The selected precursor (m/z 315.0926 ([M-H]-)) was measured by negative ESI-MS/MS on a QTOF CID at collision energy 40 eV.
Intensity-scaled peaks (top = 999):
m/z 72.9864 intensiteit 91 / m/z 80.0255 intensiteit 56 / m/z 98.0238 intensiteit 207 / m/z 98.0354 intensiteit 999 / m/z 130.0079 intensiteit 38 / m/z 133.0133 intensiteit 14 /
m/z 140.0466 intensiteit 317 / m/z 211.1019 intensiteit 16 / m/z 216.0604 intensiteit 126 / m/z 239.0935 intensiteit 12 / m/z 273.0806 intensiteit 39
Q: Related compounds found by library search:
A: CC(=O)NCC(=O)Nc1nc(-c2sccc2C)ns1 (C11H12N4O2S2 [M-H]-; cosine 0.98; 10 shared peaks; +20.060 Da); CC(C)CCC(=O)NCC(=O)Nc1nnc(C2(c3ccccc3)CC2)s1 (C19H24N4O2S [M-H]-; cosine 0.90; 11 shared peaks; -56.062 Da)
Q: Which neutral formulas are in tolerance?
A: C11H19ClF2N2O4 (-0.8 ppm), C15H16N4O2S (+1.5 ppm), C10H16F4N4OS (+5.6 ppm), C12H26ClO3PS (-9.5 ppm); 60 CHNOPSFCl formulas within 10 ppm
Q: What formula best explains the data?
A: C15H16N4O2S
Q: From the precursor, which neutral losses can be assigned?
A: C2H2O (ketene) to 273.0806
Q: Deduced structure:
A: CC(=O)NCC(=O)Nc1nnc(C2(c3ccccc3)CC2)s1
